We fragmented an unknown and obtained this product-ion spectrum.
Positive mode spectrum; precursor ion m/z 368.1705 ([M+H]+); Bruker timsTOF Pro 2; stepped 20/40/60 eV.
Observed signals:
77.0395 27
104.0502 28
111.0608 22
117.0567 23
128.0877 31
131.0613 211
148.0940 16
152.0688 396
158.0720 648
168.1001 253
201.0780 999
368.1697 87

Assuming [M+H]+, subtracting the adduct gives 368.1705 - 1.0073 = 367.1632 Da for the neutral.
formula_candidates=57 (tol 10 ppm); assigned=C17H20F3N5O; error=+3.3 ppm; rdbe=9
The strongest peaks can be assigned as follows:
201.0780 C10H9N4O+, loss of C7H12F3N
168.1001 C7H13F3N+, loss of C10H8N4O
152.0688 C6H9F3N+, loss of C11H12N4O
128.0877 C7H11FN+, loss of C10H10F2N4O
Observed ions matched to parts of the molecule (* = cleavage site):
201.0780 *C(=O)NCc1ncnn1-c1ccccc1
168.1001 *N1CCC(C(F)(F)F)C1(C)C
Name: 2,2-dimethyl-N-[(1-phenyl-1H-1,2,4-triazol-5-yl)methyl]-3-(trifluoromethyl)pyrrolidine-1-carboxamide; Formula: C17H20F3N5O; SMILES: CC1(C)C(C(F)(F)F)CCN1C(=O)NCc1ncnn1-c1ccccc1
